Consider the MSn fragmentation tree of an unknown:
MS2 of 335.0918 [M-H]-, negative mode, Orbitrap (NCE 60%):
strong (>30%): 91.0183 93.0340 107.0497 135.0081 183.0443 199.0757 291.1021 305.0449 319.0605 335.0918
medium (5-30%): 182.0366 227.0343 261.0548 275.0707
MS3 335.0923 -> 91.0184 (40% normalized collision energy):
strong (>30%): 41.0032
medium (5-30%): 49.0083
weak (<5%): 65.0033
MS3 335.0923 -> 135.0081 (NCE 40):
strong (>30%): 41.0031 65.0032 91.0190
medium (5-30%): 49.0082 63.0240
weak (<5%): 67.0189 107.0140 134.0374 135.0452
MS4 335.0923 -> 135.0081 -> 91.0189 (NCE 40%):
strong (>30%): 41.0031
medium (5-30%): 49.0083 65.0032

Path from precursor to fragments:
C20H15O5- -(C14H12O4)-> C6H3O-
- Which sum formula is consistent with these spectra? C20H16O5
- Where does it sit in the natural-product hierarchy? Shikimates and Phenylpropanoids > Isoflavonoids
- Enter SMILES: CC1(C)C=Cc2c(ccc(-c3coc4cc(O)ccc4c3=O)c2O)O1
- Name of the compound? Glabrone
